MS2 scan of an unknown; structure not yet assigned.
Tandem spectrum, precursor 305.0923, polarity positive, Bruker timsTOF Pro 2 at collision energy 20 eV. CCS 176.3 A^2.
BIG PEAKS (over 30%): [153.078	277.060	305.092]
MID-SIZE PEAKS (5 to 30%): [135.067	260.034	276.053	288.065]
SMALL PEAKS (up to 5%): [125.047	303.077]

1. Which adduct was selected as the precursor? [M+H]+
2. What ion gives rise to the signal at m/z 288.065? C13H11ClN5O+
3. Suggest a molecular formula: C13H13ClN6O
4. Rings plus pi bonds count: 10
5. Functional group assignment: aniline nitrogen, benzene ring, pyrazole, aryl chloride
6. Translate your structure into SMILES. CCNc1n[nH]c(N)c1-c1nc(-c2cccc(Cl)c2)no1
